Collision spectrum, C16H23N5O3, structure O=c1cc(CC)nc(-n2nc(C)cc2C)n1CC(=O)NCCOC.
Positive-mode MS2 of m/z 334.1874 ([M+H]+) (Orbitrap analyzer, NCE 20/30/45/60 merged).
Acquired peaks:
Mass      RA
-------------------
219.1240  100
334.1874  85
97.0756   64
231.1240  54
259.1187  48
123.0549  44
109.0756  42
56.0492   19
45.0333   16
116.0702  10
233.1397  7
